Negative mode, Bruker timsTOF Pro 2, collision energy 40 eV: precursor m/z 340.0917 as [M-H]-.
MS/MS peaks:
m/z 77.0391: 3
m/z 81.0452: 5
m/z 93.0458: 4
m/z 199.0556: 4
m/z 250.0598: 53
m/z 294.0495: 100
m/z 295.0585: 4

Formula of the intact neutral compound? C15H14F3N3O3
Product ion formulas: 294.0495 C13H7F3N3O2-, 250.0598 C12H7F3N3-, 81.0452 C4H5N2-
2D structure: COC(=O)C(c1cc(F)c(F)c(F)c1)N(C)C(=O)c1ccnn1C
